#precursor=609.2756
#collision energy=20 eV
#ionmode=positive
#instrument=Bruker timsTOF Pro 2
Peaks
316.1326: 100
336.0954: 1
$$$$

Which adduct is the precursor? [2M+Na]+
What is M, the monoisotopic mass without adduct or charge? 293.1427
So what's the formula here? C16H20FNO3
